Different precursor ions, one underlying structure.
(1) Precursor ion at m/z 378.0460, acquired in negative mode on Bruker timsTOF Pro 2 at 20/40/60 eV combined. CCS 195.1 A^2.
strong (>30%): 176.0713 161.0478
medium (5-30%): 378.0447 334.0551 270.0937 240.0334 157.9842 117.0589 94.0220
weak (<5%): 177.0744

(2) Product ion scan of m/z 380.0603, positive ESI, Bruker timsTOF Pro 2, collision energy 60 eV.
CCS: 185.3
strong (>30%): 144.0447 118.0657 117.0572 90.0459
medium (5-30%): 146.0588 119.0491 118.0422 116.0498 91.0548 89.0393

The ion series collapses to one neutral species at 379.0533 from 378.0460 as [M-H]-; 379.0530 from 380.0603 as [M+H]+.
What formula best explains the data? C17H14FNO6S. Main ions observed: from the [M-H]- precursor, 334.0551 C16H13FNO4S-; 240.0334 C10H10NO4S-; 176.0713 C10H10NO2-; 157.9842 C6H3FO2S-; 117.0589 C8H7N-. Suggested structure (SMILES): c1cc(F)c(S(=O)(=O)N2CCc3cc(C(=O)OC)ccc32)cc1C(=O)O. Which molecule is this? 4-fluoro-3-{[5-(methoxycarbonyl)-2,3-dihydro-1H-indol-1-yl]sulfonyl}benzoic acid.
